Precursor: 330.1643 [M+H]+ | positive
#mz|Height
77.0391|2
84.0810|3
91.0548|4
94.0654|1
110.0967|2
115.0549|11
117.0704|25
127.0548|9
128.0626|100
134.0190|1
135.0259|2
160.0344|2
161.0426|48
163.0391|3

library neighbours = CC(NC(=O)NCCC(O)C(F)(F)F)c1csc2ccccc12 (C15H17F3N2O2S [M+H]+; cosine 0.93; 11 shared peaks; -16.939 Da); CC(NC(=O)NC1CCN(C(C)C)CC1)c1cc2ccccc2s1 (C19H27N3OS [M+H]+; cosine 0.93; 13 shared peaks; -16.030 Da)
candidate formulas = C18H23N3OS (+2.6 ppm), C17H25ClFNO2 (+3.8 ppm), C13H23F4N3S (+6.5 ppm), C11H28N3O4PS (+9.8 ppm); 40 CHNOPSFCl formulas within 10 ppm
formula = C18H23N3OS
fragments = 161.0426 C10H9S+, 91.0548 C7H7+
groups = tertiary amine; urea; benzene ring; thiophene
smiles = CC(NC(=O)NCC1=CCN(C)CC1)c1cc2ccccc2s1
instrument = Bruker timsTOF Pro 2
collision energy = 60 eV
ccs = 170.2
